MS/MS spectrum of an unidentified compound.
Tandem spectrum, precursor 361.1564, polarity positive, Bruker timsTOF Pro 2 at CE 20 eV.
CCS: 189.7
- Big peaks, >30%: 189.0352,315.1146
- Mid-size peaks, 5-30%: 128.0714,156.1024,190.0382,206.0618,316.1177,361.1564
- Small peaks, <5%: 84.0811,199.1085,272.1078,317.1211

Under [M+H]+, neutral M equals 361.1564 - 1.0073 = 360.1491 Da.
Formula: C19H21FN2O4, +1.6 ppm, RDBE 10 (one of 88 candidates at 10 ppm).
Peak-by-peak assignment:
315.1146 C17H16FN2O3+, loss of ethanol (C2H6O)
272.1078 C16H15FNO2+, loss of C3H7NO2
206.0618 C11H9FNO2+, loss of C8H13NO2
189.0352 C11H6FO2+, loss of C8H16N2O2
156.1024 C8H14NO2+, loss of C11H8FNO2
128.0714 C6H10NO2+, loss of C13H12FNO2
84.0811 C5H10N+, loss of C14H12FNO4; tetrahydropyridinium (piperidine type)
Pieces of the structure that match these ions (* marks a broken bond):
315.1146 *C(=O)N1CCC(NC(=O)c2ccc(-c3ccc(F)cc3)o2)CC1
272.1078 *CCC(CC*)NC(=O)c1ccc(-c2ccc(F)cc2)o1
206.0618 *NC(=O)c1ccc(-c2ccc(F)cc2)o1
189.0352 *C(=O)c1ccc(-c2ccc(F)cc2)o1
Annotation: CCOC(=O)N1CCC(NC(=O)c2ccc(-c3ccc(F)cc3)o2)CC1, C19H21FN2O4
